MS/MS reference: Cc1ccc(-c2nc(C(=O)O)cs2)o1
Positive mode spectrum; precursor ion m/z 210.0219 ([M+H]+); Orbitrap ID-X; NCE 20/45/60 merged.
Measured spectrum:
strong (>30%): 120.044 210.022 [C9H8NO3S+]
medium (5-30%): 56.979 65.038 [C5H5+] 164.016 [C8H6NOS+]
weak (<5%): 43.018 107.036
